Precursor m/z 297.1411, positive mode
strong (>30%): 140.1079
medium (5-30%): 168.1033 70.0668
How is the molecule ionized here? [M+H]+. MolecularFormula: C15H18F2N2O2. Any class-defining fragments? 70.0668 = pyrrolinium (proline/pyrrolidine immonium). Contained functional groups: amide, benzene ring, pyrrolidine, aryl fluoride. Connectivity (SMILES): CC(C)C(=O)N1CCCC1C(=O)Nc1ccc(F)cc1F. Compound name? N-(2,4-difluorophenyl)-1-(2-methylpropanoyl)pyrrolidine-2-carboxamide. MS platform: Bruker timsTOF Pro 2. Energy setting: 20 eV. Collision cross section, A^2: 235.5.
